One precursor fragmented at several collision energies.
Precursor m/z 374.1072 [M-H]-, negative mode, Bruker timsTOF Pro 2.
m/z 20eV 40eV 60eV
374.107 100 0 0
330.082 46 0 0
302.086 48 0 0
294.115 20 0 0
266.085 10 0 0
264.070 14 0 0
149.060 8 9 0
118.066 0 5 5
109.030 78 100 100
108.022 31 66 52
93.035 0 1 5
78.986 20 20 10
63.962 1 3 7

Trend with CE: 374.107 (C19H20NO5S-) dominant early, 109.030 (C6H5O2-) dominant late.
{"fragments": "330.082 C17H16NO4S-; 302.086 C16H16NO3S-; 294.115 C18H16NO3-; 264.070 C13H14NO3S-; 109.030 C6H5O2-; 108.022 C6H4O2-; 78.986 CH3O2S-", "formula": "C19H21NO5S", "smiles": "O=S(C)(=O)Cc1ccc(CNC(=O)C2Oc3ccccc3OC2C)cc1", "name": "N-{[4-(methanesulfonylmethyl)phenyl]methyl}-3-methyl-2,3-dihydro-1,4-benzodioxine-2-carboxamide"}
